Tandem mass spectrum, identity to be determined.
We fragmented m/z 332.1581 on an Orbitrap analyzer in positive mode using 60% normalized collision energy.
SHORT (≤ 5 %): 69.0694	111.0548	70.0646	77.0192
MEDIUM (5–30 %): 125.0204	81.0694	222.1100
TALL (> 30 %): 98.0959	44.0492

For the [M+H]+ case the neutral comes to 332.1581 - 1.0073 = 331.1508 Da.
Mass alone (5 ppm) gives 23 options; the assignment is C15H20F3N3O2, error +0.2 ppm, RDBE 6.
Sub-formulas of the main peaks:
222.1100 C10H15F3NO+, loss of C5H6N2O
125.0204 C4H4F3O+, loss of C11H17N3O
111.0548 C5H7N2O+, loss of C10H14F3NO
98.0959 C6H12N+, loss of C9H9F3N2O2
81.0694 C6H9+, loss of C9H12F3N3O2
69.0694 C5H9+, loss of C10H12F3N3O2
44.0492 C2H6N+, loss of C13H15F3N2O2
Cleavage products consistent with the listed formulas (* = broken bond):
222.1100 *CC1CCCN(C(=O)CCC(F)(F)F)C1
125.0204 *C(=O)CCC(F)(F)F
111.0548 *Oc1ncc(C)cn1
98.0959 *CC1CCCN(*)C1
Correct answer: Cc1cnc(OCC2CCCN(C(=O)CCC(F)(F)F)C2)nc1 with formula C15H20F3N3O2
